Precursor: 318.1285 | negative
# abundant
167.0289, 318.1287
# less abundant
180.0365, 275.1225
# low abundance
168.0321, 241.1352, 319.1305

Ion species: [M-H]-
Assigned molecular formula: C16H21N3O2S
Structure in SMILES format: O=C1NC2CCCCC2CC1Sc1nc(O)cc(C2CC2)n1
MS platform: Bruker timsTOF Pro 2
CE: 20/40/60 eV combined
CCS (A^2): 180.1
